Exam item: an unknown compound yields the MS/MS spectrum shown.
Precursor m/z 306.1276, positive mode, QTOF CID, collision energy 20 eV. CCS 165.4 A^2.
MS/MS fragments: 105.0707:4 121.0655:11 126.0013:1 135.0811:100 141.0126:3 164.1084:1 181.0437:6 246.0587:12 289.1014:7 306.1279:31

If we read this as [M+H]+, the neutral should be 306.1276 - 1.0073 = 305.1203 Da.
39 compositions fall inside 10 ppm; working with C15H19N3O2S (+1.7 ppm; RDBE 8).
Going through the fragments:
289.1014 C15H17N2O2S+, loss of ammonia (H3N)
246.0587 C13H12NO2S+, loss of C2H8N2
181.0437 C8H9N2OS+, loss of C7H11NO
141.0126 C5H5N2OS+, loss of C10H15NO
135.0811 C9H11O+, loss of C6H9N3OS
121.0655 C8H9O+, loss of C7H11N3OS
105.0707 C8H9+, loss of C7H11N3O2S
It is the C15H19N3O2S compound drawn as COc1ccccc1CCN(C)C(=O)c1csc(CN)n1.
